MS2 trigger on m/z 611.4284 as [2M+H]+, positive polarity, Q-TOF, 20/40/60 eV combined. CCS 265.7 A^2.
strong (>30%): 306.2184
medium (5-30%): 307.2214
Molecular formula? C17H27N3O2. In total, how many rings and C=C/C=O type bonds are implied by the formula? 6.
